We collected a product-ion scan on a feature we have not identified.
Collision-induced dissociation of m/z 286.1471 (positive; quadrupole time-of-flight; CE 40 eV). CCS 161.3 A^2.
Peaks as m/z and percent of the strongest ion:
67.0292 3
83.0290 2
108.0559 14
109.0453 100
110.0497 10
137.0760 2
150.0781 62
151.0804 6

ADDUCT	[M+H]+
FRAGMENTS	150.0781 C6H8N5+, 109.0453 C7H6F+
DIAGNOSTIC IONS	109.0453 = fluorobenzyl
FORMULA	C15H16FN5
RDBE	10
SMILES	Cc1cc(NC(C)Cc2ccc(F)cc2)n2ncnc2n1
